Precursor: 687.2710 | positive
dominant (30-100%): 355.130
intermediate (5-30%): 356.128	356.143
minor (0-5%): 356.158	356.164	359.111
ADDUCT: [2M+Na]+
FORMULA: C17H21ClN4O
PRECURSOR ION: C34H42Cl2N8NaO2+
INSTRUMENT: Bruker timsTOF Pro 2
COLLISION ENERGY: 60 eV
CCS: 241.8
